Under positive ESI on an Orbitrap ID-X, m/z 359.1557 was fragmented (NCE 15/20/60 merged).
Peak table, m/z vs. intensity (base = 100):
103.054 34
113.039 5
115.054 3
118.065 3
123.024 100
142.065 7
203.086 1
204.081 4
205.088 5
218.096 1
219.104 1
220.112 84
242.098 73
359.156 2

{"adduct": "[M+H]+", "formula": "C23H19FN2O", "smiles": "[nH]1cc(C(CNC(=O)c2ccc(F)cc2)c2ccccc2)c2ccccc12"}
